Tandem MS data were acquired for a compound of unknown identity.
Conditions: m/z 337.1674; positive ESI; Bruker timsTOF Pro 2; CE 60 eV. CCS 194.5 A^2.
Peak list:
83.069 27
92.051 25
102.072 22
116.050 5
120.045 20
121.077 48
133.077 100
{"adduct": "[M+H]+", "formula": "C16H21FN4O3", "smiles": "CN1C(=O)COC(C(=O)NCC2CC(F)CN2)C1c1cccnc1", "name": "(2RS,3SR)-N-{[(2S,4S)-4-fluoropyrrolidin-2-yl]methyl}-4-methyl-5-oxo-3-(pyridin-3-yl)morpholine-2-carboxamide"}
